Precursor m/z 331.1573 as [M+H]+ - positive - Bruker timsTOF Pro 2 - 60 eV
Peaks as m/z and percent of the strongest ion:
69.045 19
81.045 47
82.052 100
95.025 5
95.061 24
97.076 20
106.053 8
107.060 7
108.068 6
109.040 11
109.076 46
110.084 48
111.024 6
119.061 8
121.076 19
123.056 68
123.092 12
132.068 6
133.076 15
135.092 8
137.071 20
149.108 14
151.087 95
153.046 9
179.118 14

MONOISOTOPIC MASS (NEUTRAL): 330.1492
Precursor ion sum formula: C17H20FN4O2+
Major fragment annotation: 151.087 C8H11N2O+, 123.056 C6H7N2O+, 110.084 C6H10N2+, 109.076 C6H9N2+, 97.076 C5H9N2+, 95.061 C5H7N2+, 82.052 C4H6N2+, 81.045 C4H5N2+
Write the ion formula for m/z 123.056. C6H7N2O+
Proposed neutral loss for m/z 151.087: C9H9FN2O
Which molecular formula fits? C17H19FN4O2
Determine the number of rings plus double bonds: 10
What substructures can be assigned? aniline nitrogen, benzene ring, imidazole, aryl fluoride
Give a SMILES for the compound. CCn1ccnc1C1OCCCC1Nc1nc2cc(F)ccc2o1
